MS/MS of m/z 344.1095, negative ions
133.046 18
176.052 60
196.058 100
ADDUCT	[M-H]-
CANDIDATE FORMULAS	C17H19F4NS (-1.9 ppm), C19H17F2NO3 (-2.5 ppm), C15H21F2N3S2 (+6.6 ppm), C11H22Cl2FN5O2 (+9.6 ppm), C11H22ClF2N5OS (-9.8 ppm); 73 CHNOPSFCl formulas within 10 ppm
FORMULA	C19H17F2NO3
PRECURSOR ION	C19H16F2NO3-
SMILES	O=C(O)C(CNC(=O)C1CC1c1cccc(F)c1F)c1ccccc1
INSTRUMENT	Bruker timsTOF Pro 2
COLLISION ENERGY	40 eV
CCS	193.1
